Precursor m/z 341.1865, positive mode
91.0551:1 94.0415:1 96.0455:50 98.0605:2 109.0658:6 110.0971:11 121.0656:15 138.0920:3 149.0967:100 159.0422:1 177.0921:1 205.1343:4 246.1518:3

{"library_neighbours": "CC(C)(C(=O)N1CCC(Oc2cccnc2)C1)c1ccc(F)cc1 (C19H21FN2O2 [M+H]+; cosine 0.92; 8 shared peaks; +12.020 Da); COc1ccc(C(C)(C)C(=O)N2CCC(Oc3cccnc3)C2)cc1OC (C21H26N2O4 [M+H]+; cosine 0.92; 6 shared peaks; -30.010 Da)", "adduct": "[M+H]+", "candidate_formulas": "C14H30Cl2N4O (-1.3 ppm), C20H24N2O3 (+1.6 ppm), C17H25FN2O4 (-1.8 ppm); 42 CHNOPSFCl formulas within 10 ppm", "formula": "C20H24N2O3", "precursor_ion": "C20H25N2O3+", "fragments": "149.0967 C10H13O+; 121.0656 C8H9O+; 96.0455 C5H6NO+", "rdbe": "10", "smiles": "C1(Oc2cccnc2)CCN(C(=O)C(C)(C)c2ccc(OC)cc2)C1", "instrument": "Bruker timsTOF Pro 2", "collision_energy": "40 eV", "ccs": "178.3"}
